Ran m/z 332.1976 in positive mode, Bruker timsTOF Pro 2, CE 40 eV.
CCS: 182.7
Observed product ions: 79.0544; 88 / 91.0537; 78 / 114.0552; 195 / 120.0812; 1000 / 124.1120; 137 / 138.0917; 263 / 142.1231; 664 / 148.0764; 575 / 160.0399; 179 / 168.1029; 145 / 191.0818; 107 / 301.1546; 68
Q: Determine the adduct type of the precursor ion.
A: [M+H]+
Q: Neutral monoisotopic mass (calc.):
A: 331.1896
Q: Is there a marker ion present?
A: 91.0537 = benzyl/tropylium
Q: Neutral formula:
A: C18H25N3O3
Q: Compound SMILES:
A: CNC(=O)c1ccc(CNC(=O)N2CCC3(CCCOC3)C2)cc1
